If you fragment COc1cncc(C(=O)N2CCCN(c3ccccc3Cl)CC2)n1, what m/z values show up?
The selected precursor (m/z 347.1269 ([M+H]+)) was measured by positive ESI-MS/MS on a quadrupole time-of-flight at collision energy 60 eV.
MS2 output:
77.0396: 4 = C6H5+ | 79.0299: 13 = C4H3N2+ | 82.0296: 7 = C4H4NO+ | 109.0401: 100 = C5H5N2O+ | 127.0509: 3 | 130.0658: 28 = C9H8N+ | 136.0511: 6 = C6H6N3O+ | 137.0351: 2 = C6H5N2O2+ | 140.0270: 10 = C7H7ClN+
